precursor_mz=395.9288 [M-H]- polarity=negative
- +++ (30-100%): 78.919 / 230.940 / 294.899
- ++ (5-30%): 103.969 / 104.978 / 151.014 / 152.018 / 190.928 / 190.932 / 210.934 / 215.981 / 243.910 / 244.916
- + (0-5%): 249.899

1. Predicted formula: C11H10BrF2N3O2S2
2. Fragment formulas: 78.919 Br-
3. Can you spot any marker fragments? 78.919 = bromide
4. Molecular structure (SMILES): CC(C)c1nnc(NS(=O)(=O)c2cc(F)c(Br)cc2F)s1
5. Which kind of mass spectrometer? Bruker timsTOF Pro 2
6. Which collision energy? 60 eV
7. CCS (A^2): 232.7
